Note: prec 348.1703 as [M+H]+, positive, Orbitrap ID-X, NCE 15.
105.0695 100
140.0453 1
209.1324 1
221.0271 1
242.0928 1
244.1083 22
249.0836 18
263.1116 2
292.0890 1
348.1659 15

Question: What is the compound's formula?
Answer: C21H21N3O2
Question: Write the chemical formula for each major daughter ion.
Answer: 244.1083 C13H14N3O2+, 105.0695 C8H9+
Question: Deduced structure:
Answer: c1cc(Cn2nc(C(=O)NC(C)c3ccccc3)ccc2=O)ccc1C
